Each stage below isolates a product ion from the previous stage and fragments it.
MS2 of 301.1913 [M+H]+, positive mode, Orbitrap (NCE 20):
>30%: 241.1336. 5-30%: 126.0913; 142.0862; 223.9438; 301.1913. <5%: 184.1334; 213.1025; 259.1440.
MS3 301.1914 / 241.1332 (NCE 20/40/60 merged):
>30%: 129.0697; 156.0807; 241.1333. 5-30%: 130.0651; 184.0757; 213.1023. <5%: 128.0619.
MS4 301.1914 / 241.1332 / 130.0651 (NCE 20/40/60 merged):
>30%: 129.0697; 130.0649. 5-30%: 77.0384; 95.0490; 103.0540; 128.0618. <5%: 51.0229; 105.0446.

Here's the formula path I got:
C18H25N2O2+, minus C3H8O gives C15H17N2O+, minus C6H9NO gives C9H8N+
Elemental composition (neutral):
C18H24N2O2
Structure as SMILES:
CC(C)OCCCN1C(=O)CCC1c1c[nH]c2ccccc12
